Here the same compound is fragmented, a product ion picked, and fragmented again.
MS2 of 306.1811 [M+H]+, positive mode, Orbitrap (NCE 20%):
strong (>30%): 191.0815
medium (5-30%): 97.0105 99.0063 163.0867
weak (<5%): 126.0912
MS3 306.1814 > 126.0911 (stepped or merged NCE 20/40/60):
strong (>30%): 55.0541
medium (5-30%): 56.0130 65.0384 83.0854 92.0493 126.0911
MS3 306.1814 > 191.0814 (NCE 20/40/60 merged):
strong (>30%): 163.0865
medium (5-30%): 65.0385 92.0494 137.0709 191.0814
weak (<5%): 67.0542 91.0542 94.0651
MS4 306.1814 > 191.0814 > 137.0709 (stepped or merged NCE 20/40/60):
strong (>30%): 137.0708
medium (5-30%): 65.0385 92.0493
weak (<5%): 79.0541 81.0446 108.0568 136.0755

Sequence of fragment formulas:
C16H24N3O3+ -(C9H12N2O2)-> C7H12NO+
C16H24N3O3+ -(C6H13NO)-> C10H11N2O2+ -(C3H2O)-> C7H9N2O+
{"formula": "C16H23N3O3", "smiles": "CC(C(=O)NCC1CCOCC1)n1nc2c(cc1=O)CCC2"}
